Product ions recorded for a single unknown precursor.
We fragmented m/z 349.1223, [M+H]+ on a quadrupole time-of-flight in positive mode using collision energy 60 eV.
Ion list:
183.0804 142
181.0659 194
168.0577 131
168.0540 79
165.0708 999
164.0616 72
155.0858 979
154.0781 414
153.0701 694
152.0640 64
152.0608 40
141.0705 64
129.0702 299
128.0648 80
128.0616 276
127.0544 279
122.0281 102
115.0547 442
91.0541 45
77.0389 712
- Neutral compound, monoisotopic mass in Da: 348.1144
- Assign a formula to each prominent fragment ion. 165.0708 C13H9+, 155.0858 C12H11+, 77.0389 C6H5+
- Do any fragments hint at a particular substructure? 91.0541 = benzyl/tropylium, 77.0389 = phenyl
- Proposed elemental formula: C17H20N2O4S
- Substructures: amide; sulfonamide; benzene ring
- Common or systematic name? 2-(N-methylmethanesulfonamido)-N-[(2-phenoxyphenyl)methyl]acetamide
- Can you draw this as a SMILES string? CN(CC(=O)NCc1ccccc1Oc1ccccc1)S(C)(=O)=O
